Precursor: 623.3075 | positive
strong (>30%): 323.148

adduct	[2M+Na]+
formula	C16H20N4O2
precursor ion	C32H40N8NaO4+
fragments	323.148 C16H20N4NaO2+
instrument	Bruker timsTOF Pro 2
collision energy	40 eV
ccs	265.3
